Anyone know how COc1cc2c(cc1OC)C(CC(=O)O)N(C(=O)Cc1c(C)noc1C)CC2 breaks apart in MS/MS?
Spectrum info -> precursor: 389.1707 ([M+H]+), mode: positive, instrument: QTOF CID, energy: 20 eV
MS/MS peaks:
+++, 30-100%:
371.161 [C20H23N2O5+], 329.150 [C18H21N2O4+], 234.113 [C13H16NO3+]
++, 5-30%:
389.171 [C20H25N2O6+], 345.182 [C19H25N2O4+], 217.087 [C13H13O3+], 216.103 [C13H14NO2+], 208.134 [C12H18NO2+], 192.103 [C11H14NO2+], 191.107 [C12H15O2+]
+, 0-5%:
252.123 [C13H18NO4+], 110.061 [C6H8NO+]
Ion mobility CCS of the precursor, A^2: 195.8
